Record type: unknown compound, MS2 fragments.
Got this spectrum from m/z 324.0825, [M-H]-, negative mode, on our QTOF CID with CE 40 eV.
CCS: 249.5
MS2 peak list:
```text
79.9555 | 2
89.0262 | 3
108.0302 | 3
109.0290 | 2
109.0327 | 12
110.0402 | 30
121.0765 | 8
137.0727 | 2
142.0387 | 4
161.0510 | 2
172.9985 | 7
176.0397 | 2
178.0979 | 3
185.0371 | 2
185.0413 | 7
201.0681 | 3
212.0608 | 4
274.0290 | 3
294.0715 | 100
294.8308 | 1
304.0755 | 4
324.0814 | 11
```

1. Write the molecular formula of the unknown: C14H16FN3O3S
2. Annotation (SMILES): O=S(=O)(Nc1c(F)cccc1CO)c1cn2c(n1)CCCC2
3. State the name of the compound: N-[2-fluoro-6-(hydroxymethyl)phenyl]-5H,6H,7H,8H-imidazo[1,2-a]pyridine-2-sulfonamide
